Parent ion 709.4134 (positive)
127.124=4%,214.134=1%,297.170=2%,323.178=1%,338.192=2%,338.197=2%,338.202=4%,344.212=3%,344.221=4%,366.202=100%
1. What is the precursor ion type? [2M+Na]+
2. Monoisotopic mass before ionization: 343.2121
3. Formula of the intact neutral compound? C17H25N7O
4. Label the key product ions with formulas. 366.202 C17H25N7NaO+; 127.124 C7H15N2+
5. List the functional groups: amide; tertiary amine; benzene ring; piperazine
6. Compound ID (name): N-[4-methyl-3-(5-methyl-1H-1,2,3,4-tetrazol-1-yl)phenyl]-2-(4-methylpiperazin-1-yl)propanamide
7. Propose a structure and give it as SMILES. CC(C(=O)Nc1ccc(C)c(-n2nnnc2C)c1)N1CCN(C)CC1
8. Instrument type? Bruker timsTOF Pro 2
9. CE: stepped 20/40/60 eV
10. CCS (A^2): 277.1
